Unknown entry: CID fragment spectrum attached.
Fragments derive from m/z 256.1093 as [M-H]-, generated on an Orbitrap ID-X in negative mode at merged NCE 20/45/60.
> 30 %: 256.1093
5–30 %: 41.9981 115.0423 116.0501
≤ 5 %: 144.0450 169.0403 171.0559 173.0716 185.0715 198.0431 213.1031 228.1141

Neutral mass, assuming [M-H]-: 256.1093 + 1.0073 = 257.1166 Da.
Considering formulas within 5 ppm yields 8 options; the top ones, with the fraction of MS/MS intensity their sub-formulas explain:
C6H17ClFN7O -0.5 ppm, 89%
C14H15N3O2 +0.6 ppm, 100%
C7H15N9S -2.1 ppm, 5%
C11H16FN3O3 -3.9 ppm, 68%
C9H16ClN7 +3.9 ppm, 49%
C14H15N3O2 is favoured by the fragmentation data (+0.6 ppm; RDBE 9).
With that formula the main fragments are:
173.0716 C10H9N2O-, loss of C4H5NO
116.0501 C8H6N-, loss of C6H8N2O2
115.0423 C8H5N-, loss of C6H9N2O2
41.9981 CNO-, loss of C13H14N2O; cyanate
In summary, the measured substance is O=C1CN(C(=O)c2ccc3cc[nH]c3c2)CCCN1, of composition C14H15N3O2.
